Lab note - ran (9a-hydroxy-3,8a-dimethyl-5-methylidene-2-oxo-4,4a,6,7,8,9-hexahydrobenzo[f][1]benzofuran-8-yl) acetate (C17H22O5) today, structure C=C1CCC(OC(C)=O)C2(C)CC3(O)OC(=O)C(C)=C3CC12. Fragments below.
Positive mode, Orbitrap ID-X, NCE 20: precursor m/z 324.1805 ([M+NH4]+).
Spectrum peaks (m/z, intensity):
187.076: 49, 201.127: 36, 219.138: 84, 229.123: 1000, 247.133: 152, 307.155: 254
